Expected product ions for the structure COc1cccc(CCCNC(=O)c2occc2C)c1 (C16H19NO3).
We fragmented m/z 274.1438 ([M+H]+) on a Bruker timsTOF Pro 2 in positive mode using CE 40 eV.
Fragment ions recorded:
-----
- 81.034 = 3
- 91.055 = 5
- 109.029 = 100
- 121.066 = 14
-----
